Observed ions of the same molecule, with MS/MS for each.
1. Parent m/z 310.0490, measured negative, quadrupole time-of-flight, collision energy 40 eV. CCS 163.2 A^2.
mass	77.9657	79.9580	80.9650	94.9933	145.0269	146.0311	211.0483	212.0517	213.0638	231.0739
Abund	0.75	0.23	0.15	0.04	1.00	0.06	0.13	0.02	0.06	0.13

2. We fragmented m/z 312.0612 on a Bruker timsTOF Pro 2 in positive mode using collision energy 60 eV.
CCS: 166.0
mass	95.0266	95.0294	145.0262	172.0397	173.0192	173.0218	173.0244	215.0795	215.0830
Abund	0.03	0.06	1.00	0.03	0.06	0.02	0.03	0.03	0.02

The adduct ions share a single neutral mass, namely 311.0563 from 310.0490 as [M-H]-, 311.0539 from 312.0612 as [M+H]+.
formula: C10H12F3N3O3S
fragments: from the [M-H]- precursor, 231.0739 C10H10F3N2O-; 211.0483 C10H6F3N2-; 145.0269 C7H4F3-; 79.9580 O3S-; 77.9657 NO2S-
smiles: c1cc(C(=O)NCCNS(N)(=O)=O)ccc1C(F)(F)F
